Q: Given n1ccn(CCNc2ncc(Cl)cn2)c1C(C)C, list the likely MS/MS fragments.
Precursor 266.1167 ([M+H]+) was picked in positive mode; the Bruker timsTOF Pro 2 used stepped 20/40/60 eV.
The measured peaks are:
* 85.980;0.02
* 102.011;0.02
* 103.006;0.03
* 111.092;0.07 (C6H11N2+)
* 112.991;0.06 (C4H2ClN2+)
* 114.011;0.10
* 115.008;0.03 (C4H4ClN2+)
* 129.022;0.10
* 130.018;0.10 (C4H5ClN3+)
* 156.033;1.00 (C6H7ClN3+)
* 266.118;0.10 (C12H17ClN5+)
